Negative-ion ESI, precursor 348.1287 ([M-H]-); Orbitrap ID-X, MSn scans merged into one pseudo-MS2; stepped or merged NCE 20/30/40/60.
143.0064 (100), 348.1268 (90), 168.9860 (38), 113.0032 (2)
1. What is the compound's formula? C18H21ClFN3O
2. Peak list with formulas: 168.9860 C8H3ClFO-; 143.0064 C7H5ClF-
3. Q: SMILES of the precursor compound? Cc1cc(NC(=O)Cc2ccc(F)c(Cl)c2)n(C2CCCCC2)n1
